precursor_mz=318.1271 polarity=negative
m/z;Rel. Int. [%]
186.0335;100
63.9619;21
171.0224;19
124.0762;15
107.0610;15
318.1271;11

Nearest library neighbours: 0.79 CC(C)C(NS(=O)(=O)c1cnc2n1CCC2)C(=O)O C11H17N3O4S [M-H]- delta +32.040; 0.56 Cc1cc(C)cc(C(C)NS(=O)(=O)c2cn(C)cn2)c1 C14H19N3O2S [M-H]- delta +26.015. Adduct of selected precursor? [M-H]-. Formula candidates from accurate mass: C13H19F2N3O4 (0.0 ppm), C11H22ClN7S (-0.7 ppm), C16H21N3O2S (-3.4 ppm), C8H23ClFN7OS (-4.3 ppm); 20 CHNOPSFCl formulas within 5 ppm. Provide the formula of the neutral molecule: C16H21N3O2S. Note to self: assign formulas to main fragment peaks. 186.0335 C6H8N3O2S-; 171.0224 C6H7N2O2S-; 107.0610 C6H7N2-; 63.9619 O2S-. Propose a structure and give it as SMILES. Cc1cc(S(=O)(=O)NC(C)CCc2ccccc2)cnc1N. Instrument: Orbitrap ID-X. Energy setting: NCE 45%.
